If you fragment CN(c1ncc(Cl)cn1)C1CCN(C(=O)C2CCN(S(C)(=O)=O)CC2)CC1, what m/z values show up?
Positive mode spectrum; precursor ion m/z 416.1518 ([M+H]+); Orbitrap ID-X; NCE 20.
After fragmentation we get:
84.0807 / 536,
144.0323 / 24,
156.0322 / 26,
162.0584 / 149,
190.0533 / 237,
208.0641 / 106,
227.1060 / 150,
273.1271 / 411,
416.1519 / 999
